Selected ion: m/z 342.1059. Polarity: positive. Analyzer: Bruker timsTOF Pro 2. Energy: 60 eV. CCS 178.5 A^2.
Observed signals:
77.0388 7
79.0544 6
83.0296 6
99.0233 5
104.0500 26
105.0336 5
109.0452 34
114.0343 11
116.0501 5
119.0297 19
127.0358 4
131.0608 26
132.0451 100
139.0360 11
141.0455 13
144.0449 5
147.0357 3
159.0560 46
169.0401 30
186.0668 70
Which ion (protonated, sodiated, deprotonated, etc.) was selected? [M+H]+. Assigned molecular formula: C18H13F2N3O2. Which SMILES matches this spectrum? OCC(Nc1ncnc2c1oc1ccccc12)c1c(F)cccc1F.
